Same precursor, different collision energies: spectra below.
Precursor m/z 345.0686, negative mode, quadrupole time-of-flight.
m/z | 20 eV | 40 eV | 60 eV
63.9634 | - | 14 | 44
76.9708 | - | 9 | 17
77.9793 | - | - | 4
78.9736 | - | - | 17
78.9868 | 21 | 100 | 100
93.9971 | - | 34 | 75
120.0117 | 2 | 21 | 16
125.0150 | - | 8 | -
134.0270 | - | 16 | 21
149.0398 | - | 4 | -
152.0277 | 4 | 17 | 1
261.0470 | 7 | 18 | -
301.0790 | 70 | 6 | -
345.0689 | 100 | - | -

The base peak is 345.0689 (C14H18ClN2O4S-) when the collision energy is low and 78.9868 (CH3O2S-) when it is high.
Question: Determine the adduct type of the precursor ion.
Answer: [M-H]-
Question: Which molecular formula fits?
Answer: C14H19ClN2O4S
Question: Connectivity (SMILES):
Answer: CC1CN(Cc2c(Cl)cccc2C(=O)O)CCN1S(C)(=O)=O
